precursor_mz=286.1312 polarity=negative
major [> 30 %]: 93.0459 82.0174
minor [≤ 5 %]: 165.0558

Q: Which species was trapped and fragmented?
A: [M-H]-
Q: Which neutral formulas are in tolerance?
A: C14H17N5O2 (+0.9 ppm), C8H23Cl2N7 (-2.5 ppm), C8H19F2N5O4 (-7.1 ppm), C8H22ClN5O4 (+8.5 ppm), C10H23ClFN3O3 (-9.5 ppm); 19 CHNOPSFCl formulas within 10 ppm
Q: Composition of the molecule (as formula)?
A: C14H17N5O2
Q: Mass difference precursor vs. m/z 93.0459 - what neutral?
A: C9H11N3O2
Q: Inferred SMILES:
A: Cc1ncncc1C(=O)NC1CCCC1Oc1cn[nH]c1
Q: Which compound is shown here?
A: 4-methyl-N-[(1S,2R)-2-(1H-pyrazol-4-yloxy)cyclopentyl]pyrimidine-5-carboxamide
Q: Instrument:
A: Bruker timsTOF Pro 2
Q: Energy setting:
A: 40 eV
Q: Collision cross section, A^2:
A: 166.4
